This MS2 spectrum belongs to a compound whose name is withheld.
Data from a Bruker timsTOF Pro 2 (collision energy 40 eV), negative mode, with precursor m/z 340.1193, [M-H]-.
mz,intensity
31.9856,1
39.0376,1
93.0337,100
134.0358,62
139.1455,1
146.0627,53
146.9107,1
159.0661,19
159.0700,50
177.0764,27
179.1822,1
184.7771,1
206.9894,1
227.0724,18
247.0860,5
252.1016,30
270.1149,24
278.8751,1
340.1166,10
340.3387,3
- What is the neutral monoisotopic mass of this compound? 341.1263
- Which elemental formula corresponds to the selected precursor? C19H18NO5-
- Identify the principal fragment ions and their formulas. 270.1149 C16H16NO3-, 247.0860 C13H13NO4-, 159.0700 C10H9NO-, 146.0627 C9H8NO-, 93.0337 C6H5O-
- Composition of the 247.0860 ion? C13H13NO4-
- What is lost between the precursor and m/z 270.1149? C3H2O2
- What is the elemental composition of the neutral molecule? C19H19NO5
- What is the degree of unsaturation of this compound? 11
- Substructure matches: carboxylic acid, amide, benzene ring, morpholine
- Annotated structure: O=C(O)C1CN(C(=O)c2ccc(COc3ccccc3)cc2)CCO1
- Name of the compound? 4-[4-(phenoxymethyl)benzoyl]morpholine-2-carboxylic acid
